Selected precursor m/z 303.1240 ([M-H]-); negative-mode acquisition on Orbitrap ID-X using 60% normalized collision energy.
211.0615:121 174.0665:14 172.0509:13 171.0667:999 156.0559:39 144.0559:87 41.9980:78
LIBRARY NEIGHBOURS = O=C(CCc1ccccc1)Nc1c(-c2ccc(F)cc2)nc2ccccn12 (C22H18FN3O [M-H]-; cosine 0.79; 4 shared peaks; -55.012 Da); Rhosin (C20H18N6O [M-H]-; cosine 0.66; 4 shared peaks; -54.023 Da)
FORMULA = C18H16N4O
FRAGMENTS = 211.0615 C11H7N4O-; 171.0667 C9H7N4-; 156.0559 C9H6N3-; 41.9980 CNO-
SMILES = c1ccccc1CCC(=O)Nc1cnc(-c2cccnc2)nc1
NAME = 3-PHENYL-N-[2-(PYRIDIN-3-YL)PYRIMIDIN-5-YL]PROPANAMIDE
